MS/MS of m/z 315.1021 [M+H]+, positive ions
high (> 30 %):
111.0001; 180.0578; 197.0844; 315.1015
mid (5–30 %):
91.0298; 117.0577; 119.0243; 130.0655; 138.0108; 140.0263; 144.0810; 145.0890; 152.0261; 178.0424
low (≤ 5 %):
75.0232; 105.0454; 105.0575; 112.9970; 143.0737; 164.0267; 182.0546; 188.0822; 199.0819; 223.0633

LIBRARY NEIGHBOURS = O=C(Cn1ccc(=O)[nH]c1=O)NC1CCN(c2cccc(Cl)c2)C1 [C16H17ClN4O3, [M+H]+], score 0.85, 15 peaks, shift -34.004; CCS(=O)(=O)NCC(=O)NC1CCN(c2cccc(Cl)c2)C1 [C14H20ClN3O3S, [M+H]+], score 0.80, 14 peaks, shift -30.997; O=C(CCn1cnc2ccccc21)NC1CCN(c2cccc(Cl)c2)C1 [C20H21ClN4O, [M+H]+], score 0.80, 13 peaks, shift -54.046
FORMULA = C16H15ClN4O
GROUPS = amide; aniline nitrogen; nitrile; benzene ring; pyrrolidine; aryl chloride
SMILES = N#Cc1c[nH]c(C(=O)NC2CCN(c3cccc(Cl)c3)C2)c1
INSTRUMENT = Bruker timsTOF Pro 2
COLLISION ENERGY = 20/40/60 eV combined
CCS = 182.1
